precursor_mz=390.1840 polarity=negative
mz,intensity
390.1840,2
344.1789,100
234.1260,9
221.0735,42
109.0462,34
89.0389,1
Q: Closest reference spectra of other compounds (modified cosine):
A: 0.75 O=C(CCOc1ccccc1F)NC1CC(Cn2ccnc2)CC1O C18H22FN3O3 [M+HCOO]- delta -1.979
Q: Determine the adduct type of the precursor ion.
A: [M+HCOO]-
Q: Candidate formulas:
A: C19H24FN3O2 (+1.6 ppm), C16H25F2N3O3 (-1.7 ppm), C11H28FN5O4S (+3.5 ppm), C19H27N3OS (-4.9 ppm), C17H23F4N3 (+8.7 ppm); 39 CHNOPSFCl formulas within 10 ppm
Q: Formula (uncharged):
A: C19H24FN3O2
Q: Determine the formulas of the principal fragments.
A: 344.1789 C19H23FN3O2-; 221.0735 C11H10FN2O2-; 109.0462 C7H6F-
Q: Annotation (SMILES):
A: O=C(Cc1cccc(F)c1)NCCNC(=O)N1CC2CC=CCC2C1
Q: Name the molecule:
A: N-{2-[(2,3,3a,4,7,7a-hexahydro-1H-isoindole-2-carbonyl)amino]ethyl}-2-(3-fluorophenyl)acetamide
Q: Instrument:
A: Bruker timsTOF Pro 2
Q: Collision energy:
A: 20/40/60 eV combined
Q: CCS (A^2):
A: 194.9
